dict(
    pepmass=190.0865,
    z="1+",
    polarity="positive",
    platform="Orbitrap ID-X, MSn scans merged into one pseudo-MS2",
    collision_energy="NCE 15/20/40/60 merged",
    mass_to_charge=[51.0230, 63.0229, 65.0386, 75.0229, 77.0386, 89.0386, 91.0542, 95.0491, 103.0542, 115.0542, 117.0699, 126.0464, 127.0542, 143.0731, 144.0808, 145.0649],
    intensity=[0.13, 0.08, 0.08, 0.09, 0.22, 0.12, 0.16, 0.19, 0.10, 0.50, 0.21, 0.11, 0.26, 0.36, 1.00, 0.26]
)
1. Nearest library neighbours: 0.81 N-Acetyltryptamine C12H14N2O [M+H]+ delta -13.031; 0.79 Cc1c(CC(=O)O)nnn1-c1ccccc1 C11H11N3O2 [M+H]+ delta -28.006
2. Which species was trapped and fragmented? [M+H]+
3. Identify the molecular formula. C11H11NO2
4. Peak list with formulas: 144.0808 C10H10N+; 143.0731 C10H9N+; 115.0542 C9H7+
5. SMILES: c1cc(CC(N)C(=O)O)ccc1C#C
